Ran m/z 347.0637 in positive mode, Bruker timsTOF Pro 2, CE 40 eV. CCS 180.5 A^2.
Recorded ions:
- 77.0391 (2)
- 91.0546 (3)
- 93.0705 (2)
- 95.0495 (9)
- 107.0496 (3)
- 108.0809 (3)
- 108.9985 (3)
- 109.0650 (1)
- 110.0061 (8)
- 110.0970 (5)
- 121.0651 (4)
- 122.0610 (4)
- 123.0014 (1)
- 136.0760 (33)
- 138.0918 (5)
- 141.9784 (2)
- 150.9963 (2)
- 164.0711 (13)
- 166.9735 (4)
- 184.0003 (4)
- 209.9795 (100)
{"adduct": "[M+H]+", "formula": "C15H14N4O2S2", "name": "N-[5-(thiophen-3-yl)-1,3,4-thiadiazol-2-yl]-4H,5H,6H,7H,8H-furo[3,2-c]azepine-5-carboxamide", "smiles": "O=C(Nc1nnc(-c2ccsc2)s1)N1CCCc2occc2C1"}
